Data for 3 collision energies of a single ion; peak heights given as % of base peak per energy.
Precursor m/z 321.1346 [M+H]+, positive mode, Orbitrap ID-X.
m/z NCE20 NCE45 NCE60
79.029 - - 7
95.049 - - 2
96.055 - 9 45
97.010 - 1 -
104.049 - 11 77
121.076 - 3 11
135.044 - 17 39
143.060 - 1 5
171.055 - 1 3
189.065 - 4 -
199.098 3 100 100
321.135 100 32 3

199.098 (C11H11N4+) becomes the base peak at high energy, while 321.135 (C18H17N4O2+) holds that role at low energy.
What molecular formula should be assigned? C18H16N4O2. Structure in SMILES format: c1(N)nc(-c2ccccc2)nc(N)c1Cc1ccc2c(c1)OCO2.
